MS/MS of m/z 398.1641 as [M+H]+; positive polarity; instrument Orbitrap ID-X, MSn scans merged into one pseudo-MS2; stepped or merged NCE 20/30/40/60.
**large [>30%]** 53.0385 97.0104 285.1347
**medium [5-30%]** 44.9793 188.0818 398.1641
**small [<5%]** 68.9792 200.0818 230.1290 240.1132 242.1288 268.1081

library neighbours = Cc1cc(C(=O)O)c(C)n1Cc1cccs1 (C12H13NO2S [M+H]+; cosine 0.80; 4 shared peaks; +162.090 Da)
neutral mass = 397.1572
formula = C20H23N5O2S
precursor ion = C20H24N5O2S+
rdbe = 12
smiles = Cn1nc(C2CCCN(C(=O)NCc3cccs3)C2)n(-c2ccccc2)c1=O
